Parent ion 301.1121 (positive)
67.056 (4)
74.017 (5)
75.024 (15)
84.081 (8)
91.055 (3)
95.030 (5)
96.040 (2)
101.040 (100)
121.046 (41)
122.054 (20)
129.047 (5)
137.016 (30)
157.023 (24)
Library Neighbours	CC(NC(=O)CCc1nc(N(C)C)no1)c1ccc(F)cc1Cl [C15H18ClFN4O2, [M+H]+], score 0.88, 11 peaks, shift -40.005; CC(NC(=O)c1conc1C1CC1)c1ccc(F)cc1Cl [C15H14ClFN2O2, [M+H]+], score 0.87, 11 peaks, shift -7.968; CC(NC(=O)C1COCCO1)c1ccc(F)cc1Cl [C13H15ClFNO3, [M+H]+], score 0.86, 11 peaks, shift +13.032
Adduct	[M+H]+
Neutral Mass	300.1041
Formula	C14H18ClFN2O2
Smiles	CC(NC(=O)NC1(CO)CCC1)c1ccc(F)cc1Cl
Instrument	Bruker timsTOF Pro 2
Collision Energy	60 eV
Ccs	163.5
